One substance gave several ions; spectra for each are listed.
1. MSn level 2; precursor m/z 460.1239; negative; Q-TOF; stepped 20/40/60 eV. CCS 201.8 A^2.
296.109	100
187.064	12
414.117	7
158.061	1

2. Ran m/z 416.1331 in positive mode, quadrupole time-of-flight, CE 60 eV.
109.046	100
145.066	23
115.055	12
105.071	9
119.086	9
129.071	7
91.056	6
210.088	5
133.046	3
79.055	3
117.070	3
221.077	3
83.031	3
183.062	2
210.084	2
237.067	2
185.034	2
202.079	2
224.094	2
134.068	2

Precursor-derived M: 415.1257 from 460.1239 as [M+HCOO]-; 415.1258 from 416.1331 as [M+H]+.
1. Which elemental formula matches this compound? C22H22FNO4S
2. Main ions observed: from the [M+HCOO]- precursor, 414.117 C22H21FNO4S-; 296.109 C18H15FNO2-
3. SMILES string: Cc1ccc2c(CC(=O)N(Cc3ccc(F)cc3)C3CCS(=O)(=O)C3)coc2c1
